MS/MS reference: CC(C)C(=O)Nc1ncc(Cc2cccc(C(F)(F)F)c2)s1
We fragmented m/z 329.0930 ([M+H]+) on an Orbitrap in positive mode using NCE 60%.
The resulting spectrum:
m/z | I(rel) | Ion
41.038 | 4 | C3H5+
43.054 | 8 | C3H7+
159.041 | 63 | C8H6F3+
259.051 | 100 | C11H10F3N2S+
